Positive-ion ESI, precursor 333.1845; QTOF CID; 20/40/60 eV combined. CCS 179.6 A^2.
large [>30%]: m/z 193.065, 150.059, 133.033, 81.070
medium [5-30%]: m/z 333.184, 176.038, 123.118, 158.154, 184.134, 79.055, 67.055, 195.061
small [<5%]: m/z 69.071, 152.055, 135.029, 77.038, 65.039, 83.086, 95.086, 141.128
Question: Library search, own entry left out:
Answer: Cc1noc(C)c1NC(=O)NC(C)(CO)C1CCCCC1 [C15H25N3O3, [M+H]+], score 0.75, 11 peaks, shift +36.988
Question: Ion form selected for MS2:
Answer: [M+H]+
Question: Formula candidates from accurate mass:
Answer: C15H28N2O4S (+0.7 ppm), C12H27ClF2N4O2 (-5.5 ppm), C21H23F3 (+6.1 ppm); 32 CHNOPSFCl formulas within 10 ppm
Question: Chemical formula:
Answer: C15H28N2O4S
Question: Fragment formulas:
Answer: 176.038 C6H10NO3S+; 150.059 C5H12NO2S+; 133.033 C5H9O2S+; 123.118 C9H15+; 81.070 C6H9+
Question: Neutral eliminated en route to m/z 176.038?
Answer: C9H19NO
Question: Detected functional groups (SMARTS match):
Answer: sulfone; alcohol; urea
Question: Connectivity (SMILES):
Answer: C1CC(CNC(=O)NC(C)(CO)C2CCCCC2)CS1(=O)=O
Question: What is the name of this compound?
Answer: 1-(2-cyclohexyl-1-hydroxypropan-2-yl)-3-[(1,1-dioxo-1lambda6-thiolan-3-yl)methyl]urea
